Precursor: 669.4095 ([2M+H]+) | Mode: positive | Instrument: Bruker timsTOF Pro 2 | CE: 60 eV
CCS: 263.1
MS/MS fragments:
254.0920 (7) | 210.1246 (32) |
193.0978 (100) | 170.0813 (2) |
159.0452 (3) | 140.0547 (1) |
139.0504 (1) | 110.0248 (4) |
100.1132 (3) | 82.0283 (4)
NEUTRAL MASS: 334.2005
FORMULA: C17H26N4O3
FRAGMENTS: 210.1246 C10H16N3O2+; 193.0978 C10H13N2O2+; 110.0248 C5H4NO2+; 100.1132 C6H14N+; 82.0283 C4H4NO+
SMILES: Cc1cc(C(=O)N2CCC(NC(=O)NC3CCCCC3)CC2)on1
NAME: 1-cyclohexyl-3-[1-(3-methyl-1,2-oxazole-5-carbonyl)piperidin-4-yl]urea
